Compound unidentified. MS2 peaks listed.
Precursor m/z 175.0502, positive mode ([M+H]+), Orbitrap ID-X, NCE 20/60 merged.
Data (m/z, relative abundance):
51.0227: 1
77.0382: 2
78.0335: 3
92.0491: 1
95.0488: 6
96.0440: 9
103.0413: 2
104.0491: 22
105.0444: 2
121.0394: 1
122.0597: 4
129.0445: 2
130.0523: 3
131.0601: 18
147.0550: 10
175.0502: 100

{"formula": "C9H6N2O2", "smiles": "O=C(O)c1ccnc2ncccc12"}
